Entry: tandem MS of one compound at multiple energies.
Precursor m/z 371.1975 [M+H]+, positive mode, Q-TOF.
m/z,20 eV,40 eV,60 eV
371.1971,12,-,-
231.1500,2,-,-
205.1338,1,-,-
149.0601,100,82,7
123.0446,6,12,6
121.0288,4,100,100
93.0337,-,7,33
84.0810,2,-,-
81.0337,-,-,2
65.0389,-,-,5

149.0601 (C9H9O2+) rules the low-energy spectrum, and 121.0288 (C7H5O2+) rules the high-energy one.
1. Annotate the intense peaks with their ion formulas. 149.0601 C9H9O2+; 123.0446 C7H7O2+; 121.0288 C7H5O2+; 93.0337 C6H5O+
2. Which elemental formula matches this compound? C21H26N2O4
3. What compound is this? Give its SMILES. CCOc1ccc(C(=O)N2CCC(NC(=O)c3cc(C)oc3C)CC2)cc1
